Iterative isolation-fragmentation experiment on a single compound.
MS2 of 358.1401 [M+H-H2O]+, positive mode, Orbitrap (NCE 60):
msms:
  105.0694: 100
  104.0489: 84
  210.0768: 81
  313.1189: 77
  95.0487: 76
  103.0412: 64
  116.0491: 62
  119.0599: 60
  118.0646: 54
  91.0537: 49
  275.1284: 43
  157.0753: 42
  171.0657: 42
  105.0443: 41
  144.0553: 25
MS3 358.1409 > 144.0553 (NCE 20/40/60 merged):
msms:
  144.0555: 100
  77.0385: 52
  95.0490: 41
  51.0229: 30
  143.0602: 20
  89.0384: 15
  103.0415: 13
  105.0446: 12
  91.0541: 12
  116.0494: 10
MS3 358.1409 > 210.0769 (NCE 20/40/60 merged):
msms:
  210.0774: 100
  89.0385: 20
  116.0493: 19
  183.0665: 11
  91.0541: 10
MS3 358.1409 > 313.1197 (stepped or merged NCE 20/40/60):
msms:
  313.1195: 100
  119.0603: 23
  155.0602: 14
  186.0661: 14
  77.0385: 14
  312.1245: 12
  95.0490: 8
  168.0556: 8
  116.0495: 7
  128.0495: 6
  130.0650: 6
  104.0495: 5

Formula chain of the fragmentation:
C19H16N7O+ -(C8H8N2O)-> C11H8N5+
C19H16N7O+ -(CH3NO)-> C18H13N6+
{"formula": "C19H17N7O2", "smiles": "Cc1ccc(Nc2nc3nonc3nc2NNC(=O)c2ccccc2)cc1C"}
